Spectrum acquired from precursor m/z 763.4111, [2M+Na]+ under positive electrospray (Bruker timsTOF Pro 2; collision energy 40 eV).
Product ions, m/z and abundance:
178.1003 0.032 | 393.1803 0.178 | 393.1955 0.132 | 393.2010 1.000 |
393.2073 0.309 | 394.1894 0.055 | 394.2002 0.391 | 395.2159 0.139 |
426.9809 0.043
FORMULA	C19H26N6O2
FRAGMENTS	393.2010 C19H26N6NaO2+
SMILES	Cc1cnc(C(=O)NCC2CC(=O)N(C(C)(C)C)C2c2cnn(C)c2)cn1
